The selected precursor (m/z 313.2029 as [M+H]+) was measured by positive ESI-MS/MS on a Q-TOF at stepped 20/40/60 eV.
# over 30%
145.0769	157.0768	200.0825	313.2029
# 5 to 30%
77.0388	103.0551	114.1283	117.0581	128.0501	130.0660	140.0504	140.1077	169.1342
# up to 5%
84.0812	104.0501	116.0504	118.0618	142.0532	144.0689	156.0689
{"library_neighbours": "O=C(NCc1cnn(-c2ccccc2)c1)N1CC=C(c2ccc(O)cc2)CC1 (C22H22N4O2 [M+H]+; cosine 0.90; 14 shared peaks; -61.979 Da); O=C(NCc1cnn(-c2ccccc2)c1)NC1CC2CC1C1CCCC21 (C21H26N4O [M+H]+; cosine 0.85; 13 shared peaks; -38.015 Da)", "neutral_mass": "312.1950", "candidate_formulas": "C18H24N4O (+2.0 ppm), C8H25FN10S (-3.9 ppm), C11H21FN10 (+6.9 ppm); 20 CHNOPSFCl formulas within 10 ppm", "formula": "C18H24N4O", "smiles": "CC1CCCN(C(=O)NCc2cnn(-c3ccccc3)c2)CC1", "name": "4-methyl-N-[(1-phenyl-1H-pyrazol-4-yl)methyl]azepane-1-carboxamide"}
